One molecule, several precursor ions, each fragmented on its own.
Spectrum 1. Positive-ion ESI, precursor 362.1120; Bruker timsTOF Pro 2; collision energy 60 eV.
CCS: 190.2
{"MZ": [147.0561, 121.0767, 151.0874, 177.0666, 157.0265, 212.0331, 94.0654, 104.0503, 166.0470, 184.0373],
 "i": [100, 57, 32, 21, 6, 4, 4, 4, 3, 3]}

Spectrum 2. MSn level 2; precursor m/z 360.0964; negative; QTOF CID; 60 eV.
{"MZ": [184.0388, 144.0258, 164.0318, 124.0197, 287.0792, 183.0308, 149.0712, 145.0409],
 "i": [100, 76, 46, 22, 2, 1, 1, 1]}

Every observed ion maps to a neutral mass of 361.1047 from 362.1120 as [M+H]+, 361.1037 from 360.0964 as [M-H]-.
- Molecular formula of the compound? C18H14F3N3O2
- Determine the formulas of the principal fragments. from the [M+H]+ precursor, 212.0331 C10H5F3NO+, 177.0666 C9H9N2O2+, 94.0654 C6H8N+
- Can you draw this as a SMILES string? O=C(Nc1cnc2c(c1)COCC2)c1cc2ccc(C(F)(F)F)cc2[nH]1
